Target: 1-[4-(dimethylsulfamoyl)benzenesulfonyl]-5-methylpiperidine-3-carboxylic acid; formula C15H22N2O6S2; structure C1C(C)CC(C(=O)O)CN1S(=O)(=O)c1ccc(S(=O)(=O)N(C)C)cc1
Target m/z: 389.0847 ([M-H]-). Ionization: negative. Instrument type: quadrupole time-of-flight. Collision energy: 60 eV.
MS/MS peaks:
strong (>30%): 104.051 [C7H6N-] 139.994 [C6H4O2S-] 168.012 [C7H6NO2S-] 184.044 [C8H10NO2S-]
medium (5-30%): 108.014 [C2H6NO2S-] 108.021 [C6H4O2-] 120.047 155.004 155.990 200.039 [C8H10NO3S-] 237.083 248.004 [C8H10NO4S2-]
weak (<5%): 64.970 [HO2S-] 107.038 [C6H5NO-] 154.009 [C7H6O2S-] 193.032 [C10H9O2S-]
Ion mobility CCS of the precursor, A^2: 177.9
